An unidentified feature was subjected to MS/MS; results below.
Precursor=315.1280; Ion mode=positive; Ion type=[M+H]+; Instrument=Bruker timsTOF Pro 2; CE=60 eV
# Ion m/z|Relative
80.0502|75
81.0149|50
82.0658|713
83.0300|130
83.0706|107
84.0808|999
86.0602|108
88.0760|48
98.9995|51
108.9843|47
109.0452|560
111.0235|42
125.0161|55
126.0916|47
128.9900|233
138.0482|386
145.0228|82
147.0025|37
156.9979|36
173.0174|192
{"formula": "C15H20ClFN2O2", "smiles": "CC(Oc1ccc(F)cc1Cl)C(=O)N(C)C1CCNCC1"}
